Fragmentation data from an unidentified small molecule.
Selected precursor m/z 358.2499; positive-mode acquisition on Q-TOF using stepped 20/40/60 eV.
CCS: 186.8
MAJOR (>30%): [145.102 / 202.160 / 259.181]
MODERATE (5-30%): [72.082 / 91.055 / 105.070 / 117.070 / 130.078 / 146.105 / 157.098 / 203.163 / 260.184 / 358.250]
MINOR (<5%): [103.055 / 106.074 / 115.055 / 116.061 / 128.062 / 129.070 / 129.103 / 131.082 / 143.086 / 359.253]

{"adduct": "[M+H]+", "formula": "C21H31N3O2", "groups": "amide, primary amine, benzene ring", "smiles": "Cc1ccccc1C1CC(N(C(=O)CNC(=O)C(N)C(C)C)C2CC2)C1"}
